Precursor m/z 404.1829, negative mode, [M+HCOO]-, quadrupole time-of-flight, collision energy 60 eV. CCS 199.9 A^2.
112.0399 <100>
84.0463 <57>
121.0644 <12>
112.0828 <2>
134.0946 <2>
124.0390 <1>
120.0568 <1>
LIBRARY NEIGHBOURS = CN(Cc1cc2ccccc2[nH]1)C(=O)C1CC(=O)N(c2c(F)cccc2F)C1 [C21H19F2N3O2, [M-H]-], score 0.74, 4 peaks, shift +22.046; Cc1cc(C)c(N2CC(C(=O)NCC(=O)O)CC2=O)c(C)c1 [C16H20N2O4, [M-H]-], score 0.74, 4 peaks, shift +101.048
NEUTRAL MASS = 359.1845
FORMULA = C19H25N3O4
PRECURSOR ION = C20H26N3O6-
FRAGMENTS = 121.0644 C8H9O-; 112.0399 C5H6NO2-; 84.0463 C4H6NO-
SMILES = c1(C)cc(C)cc(OCC(=O)N2CC(N3CC(C(=O)NC)CC3=O)C2)c1
